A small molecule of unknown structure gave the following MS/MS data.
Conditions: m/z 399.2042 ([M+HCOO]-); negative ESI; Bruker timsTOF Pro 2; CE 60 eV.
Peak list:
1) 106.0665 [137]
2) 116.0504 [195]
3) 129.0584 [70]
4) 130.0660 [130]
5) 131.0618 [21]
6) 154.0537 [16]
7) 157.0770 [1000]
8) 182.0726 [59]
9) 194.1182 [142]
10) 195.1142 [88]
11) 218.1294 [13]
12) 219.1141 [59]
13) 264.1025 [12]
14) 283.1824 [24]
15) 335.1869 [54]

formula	C20H26N4O2
smiles	Cc1ccccc1-n1cc(C(=O)NC2(C(N)=O)CCC(C)(C)CC2)cn1
